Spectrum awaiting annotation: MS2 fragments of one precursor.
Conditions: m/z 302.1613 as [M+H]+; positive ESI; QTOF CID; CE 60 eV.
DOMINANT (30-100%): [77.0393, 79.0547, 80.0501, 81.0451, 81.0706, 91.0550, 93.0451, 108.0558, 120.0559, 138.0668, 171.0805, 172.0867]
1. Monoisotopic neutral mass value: 301.1539
2. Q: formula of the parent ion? C15H20N5O2+
3. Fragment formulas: 138.0668 C6H8N3O+, 93.0451 C5H5N2+, 91.0550 C7H7+, 81.0706 C6H9+, 79.0547 C6H7+
4. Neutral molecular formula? C15H19N5O2
5. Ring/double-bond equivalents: 9
6. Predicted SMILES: OCc1ccnc(N2CC3CCCC3(c3nc(C)no3)C2)n1
